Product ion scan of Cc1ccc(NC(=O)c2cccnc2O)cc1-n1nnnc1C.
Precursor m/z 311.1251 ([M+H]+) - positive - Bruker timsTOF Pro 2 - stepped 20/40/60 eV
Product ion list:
94.029 ... 30.9%,
94.065 ... 2.5%,
104.050 ... 2.8%,
118.066 ... 6.8%,
121.076 ... 6.5%,
122.024 ... 100.0%,
145.076 ... 10.0%,
146.072 ... 2.9%,
147.079 ... 22.7%,
160.087 ... 3.8%,
161.095 ... 4.0%,
162.103 ... 80.0%,
169.076 ... 2.6%,
197.072 ... 3.9%,
224.082 ... 4.0%,
250.085 ... 6.4%,
265.109 ... 50.1%,
266.106 ... 9.8%,
268.108 ... 5.9%,
311.126 ... 8.6%
CCS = 177.2
